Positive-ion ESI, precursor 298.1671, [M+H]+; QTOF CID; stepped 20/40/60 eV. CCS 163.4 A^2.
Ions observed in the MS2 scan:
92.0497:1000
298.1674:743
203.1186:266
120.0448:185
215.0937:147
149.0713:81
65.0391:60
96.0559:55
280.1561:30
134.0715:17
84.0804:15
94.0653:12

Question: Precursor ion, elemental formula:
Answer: C16H20N5O+
Question: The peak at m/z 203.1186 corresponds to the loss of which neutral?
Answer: C4H5N3
Question: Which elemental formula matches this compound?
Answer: C16H19N5O
Question: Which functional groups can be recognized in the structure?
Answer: amide; aniline nitrogen; pyridine; piperidine
Question: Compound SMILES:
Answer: Cc1cccc(C(=O)N2CCC(Nc3cccnn3)CC2)n1
Question: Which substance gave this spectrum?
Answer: N-[1-(6-methylpyridine-2-carbonyl)piperidin-4-yl]pyridazin-3-amine
